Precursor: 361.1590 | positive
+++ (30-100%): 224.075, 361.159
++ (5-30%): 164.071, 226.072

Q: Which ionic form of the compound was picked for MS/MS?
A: [M+H]+
Q: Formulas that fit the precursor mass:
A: C11H26ClFN6O2S (+1.9 ppm), C19H24N2O3S (+2.7 ppm), C19H27ClF2S (+7.5 ppm); 86 CHNOPSFCl formulas within 10 ppm
Q: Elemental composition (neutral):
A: C19H24N2O3S
Q: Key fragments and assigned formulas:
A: 224.075 C11H14NO2S+; 164.071 C9H10NO2+
Q: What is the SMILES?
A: COc1ccccc1N(C)C(=O)c1sc(NC(=O)C(C)(C)C)cc1C
Q: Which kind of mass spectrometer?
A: Bruker timsTOF Pro 2
Q: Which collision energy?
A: 20 eV
Q: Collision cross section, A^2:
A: 187.4
